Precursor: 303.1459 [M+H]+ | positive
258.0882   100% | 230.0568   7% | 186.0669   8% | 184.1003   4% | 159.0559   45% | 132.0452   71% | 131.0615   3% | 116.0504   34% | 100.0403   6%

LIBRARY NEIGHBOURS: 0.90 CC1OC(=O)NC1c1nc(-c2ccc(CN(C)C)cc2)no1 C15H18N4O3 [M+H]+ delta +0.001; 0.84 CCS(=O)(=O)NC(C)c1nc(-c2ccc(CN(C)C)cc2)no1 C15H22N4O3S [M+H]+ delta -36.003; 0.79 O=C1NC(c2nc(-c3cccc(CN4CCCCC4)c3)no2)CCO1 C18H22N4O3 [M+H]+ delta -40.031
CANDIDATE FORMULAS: C15H18N4O3 (+2.4 ppm), C11H23FO8 (+3.1 ppm), C10H16F2N8O (-9.6 ppm); 32 CHNOPSFCl formulas within 10 ppm
FORMULA: C15H18N4O3
NEUTRAL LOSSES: C2H7N (dimethylamine or ethylamine) to 258.0882
SMILES: c1cc(CN(C)C)ccc1-c1noc(C2CCOC(=O)N2)n1
INSTRUMENT: Bruker timsTOF Pro 2
COLLISION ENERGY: 40 eV
CCS: 185.8
